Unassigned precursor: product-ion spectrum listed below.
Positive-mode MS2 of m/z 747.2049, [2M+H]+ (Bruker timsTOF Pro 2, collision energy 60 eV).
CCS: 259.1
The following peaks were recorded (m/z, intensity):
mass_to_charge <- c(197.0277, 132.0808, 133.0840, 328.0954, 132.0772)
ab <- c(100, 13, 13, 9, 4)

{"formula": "C19H19NO5S", "smiles": "CS(=O)(=O)Cc1cccc(C(=O)N2Cc3ccccc3CC2C(=O)O)c1"}
